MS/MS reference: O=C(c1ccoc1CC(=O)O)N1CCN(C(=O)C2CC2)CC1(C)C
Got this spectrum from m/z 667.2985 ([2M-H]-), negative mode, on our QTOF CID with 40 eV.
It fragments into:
major	289.157
moderate	110.062 150.056
minor	221.130
CCS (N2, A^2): 246.7
